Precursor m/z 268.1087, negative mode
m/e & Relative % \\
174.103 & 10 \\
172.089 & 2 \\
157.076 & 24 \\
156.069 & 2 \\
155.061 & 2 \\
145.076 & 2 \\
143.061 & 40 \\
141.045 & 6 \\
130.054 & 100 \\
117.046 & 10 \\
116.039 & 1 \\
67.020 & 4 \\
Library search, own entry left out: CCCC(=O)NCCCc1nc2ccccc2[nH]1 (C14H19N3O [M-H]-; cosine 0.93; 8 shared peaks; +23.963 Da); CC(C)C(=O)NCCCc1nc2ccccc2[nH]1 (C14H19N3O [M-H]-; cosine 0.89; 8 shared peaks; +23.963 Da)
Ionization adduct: [M-H]-
Deduce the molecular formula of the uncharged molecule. C15H15N3O2
Identify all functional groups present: amide, benzene ring, furan, imidazole
Deduced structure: O=C(NCCCc1nc2ccccc2[nH]1)c1ccoc1
Instrument: Bruker timsTOF Pro 2
Which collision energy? 60 eV
CCS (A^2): 160.9
